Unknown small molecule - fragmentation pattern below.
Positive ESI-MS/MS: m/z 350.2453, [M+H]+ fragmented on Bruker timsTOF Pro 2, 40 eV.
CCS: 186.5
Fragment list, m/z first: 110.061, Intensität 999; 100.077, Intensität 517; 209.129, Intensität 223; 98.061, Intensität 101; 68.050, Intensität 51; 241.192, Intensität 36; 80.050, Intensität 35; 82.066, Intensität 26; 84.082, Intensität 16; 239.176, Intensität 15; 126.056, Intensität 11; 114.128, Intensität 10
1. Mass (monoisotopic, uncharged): 349.2365
2. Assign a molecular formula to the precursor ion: C19H32N3O3+
3. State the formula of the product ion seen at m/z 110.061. C6H8NO+
4. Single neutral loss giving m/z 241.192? C6H7NO
5. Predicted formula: C19H31N3O3
6. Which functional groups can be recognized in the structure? amide, tertiary amine, pyrrolidine
7. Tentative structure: Cc1noc(C)c1COC1CCN(CC(=O)N(CC(C)C)C2CC2)C1
